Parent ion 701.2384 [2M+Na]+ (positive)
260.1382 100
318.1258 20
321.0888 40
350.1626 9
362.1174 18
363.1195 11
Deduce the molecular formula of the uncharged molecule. C15H21N3O4S
Instrument: Bruker timsTOF Pro 2
Energy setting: 60 eV
Collision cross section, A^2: 248.8
